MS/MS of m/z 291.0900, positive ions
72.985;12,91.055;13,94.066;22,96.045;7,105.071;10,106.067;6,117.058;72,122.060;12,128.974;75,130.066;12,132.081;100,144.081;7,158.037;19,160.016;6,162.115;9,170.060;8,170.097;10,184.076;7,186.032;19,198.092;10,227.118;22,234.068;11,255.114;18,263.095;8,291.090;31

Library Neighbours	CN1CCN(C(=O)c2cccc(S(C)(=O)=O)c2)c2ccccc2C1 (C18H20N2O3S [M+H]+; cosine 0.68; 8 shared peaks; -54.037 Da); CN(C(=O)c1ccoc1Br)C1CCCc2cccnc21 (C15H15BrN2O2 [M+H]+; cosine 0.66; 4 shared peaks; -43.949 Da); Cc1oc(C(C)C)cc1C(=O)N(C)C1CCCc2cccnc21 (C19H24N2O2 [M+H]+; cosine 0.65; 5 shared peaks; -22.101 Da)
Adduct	[M+H]+
Formula	C15H15ClN2O2
Diagnostic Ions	91.055 = benzyl/tropylium
Smiles	CN1CCN(C(=O)c2ccc(Cl)o2)c2ccccc2C1
Instrument	Bruker timsTOF Pro 2
Collision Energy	stepped 20/40/60 eV
Ccs	162.8
